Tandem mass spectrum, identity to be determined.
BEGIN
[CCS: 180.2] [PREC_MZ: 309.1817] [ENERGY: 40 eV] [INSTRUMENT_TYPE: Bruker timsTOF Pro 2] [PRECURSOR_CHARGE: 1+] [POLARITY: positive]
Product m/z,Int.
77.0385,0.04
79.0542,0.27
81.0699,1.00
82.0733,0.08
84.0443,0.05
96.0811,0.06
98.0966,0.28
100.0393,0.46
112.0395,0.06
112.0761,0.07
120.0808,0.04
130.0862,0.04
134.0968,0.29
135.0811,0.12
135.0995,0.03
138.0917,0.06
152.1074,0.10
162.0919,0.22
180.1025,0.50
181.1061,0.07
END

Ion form [M+H]+; neutral M computed as 309.1817 - 1.0073 = 308.1744.
Neutral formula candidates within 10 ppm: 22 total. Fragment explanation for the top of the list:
C9H24N8O2S +0.4 ppm, 78%
C16H24N2O4 +2.6 ppm, 95%
C9H21FN8O3 +7.7 ppm, 83%
Result: C16H24N2O4 explains the most MS/MS signal at +2.6 ppm, RDBE 6.
Top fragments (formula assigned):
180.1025 C10H14NO2+, loss of C6H11NO2
134.0968 C9H12N+, loss of C7H13NO4
100.0393 C4H6NO2+, loss of C12H19NO2
98.0966 C6H12N+, loss of C10H13NO4
81.0699 C6H9+, loss of C10H16N2O4
Product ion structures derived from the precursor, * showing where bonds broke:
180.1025 *C(=O)CCc1ncc(C(C)(C)C)o1
With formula C16H24N2O4, the structure that explains the spectrum is o1c(C(C)(C)C)cnc1CCC(=O)N1CC(C)C(C(=O)O)C1.
